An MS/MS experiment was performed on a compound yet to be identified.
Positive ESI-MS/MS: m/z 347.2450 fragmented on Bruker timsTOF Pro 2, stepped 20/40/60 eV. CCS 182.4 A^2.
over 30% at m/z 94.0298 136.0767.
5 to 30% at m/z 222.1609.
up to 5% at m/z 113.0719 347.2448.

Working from [M+H]+: M = 347.2450 - 1.0073 = 346.2377 Da.
Candidate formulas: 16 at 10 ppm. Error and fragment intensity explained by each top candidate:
C16H31FN4O3 -0.9 ppm, 100%
C19H30N4O2 +2.4 ppm, 100%
C12H27FN10O +6.9 ppm, 100%
Tie-break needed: C19H30N4O2 = C16H31FN4O3 on fragment coverage. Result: C19H30N4O2 (+2.4 ppm, RDBE 7).
Product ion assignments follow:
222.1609 C12H20N3O+, loss of C7H11NO
136.0767 C8H10NO+, loss of C11H21N3O
94.0298 C5H4NO+, loss of C14H27N3O
Pretty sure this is CC(C)n1cccc1C(=O)N1CCN(C(=O)NC2CCCCC2)CC1 - formula checks out as C19H30N4O2.
